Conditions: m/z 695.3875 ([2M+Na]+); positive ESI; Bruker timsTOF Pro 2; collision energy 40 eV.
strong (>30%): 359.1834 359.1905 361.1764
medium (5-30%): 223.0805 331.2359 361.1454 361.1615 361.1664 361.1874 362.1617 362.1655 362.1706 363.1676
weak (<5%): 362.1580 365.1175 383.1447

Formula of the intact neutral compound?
C17H28N4OS
What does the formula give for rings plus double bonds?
6
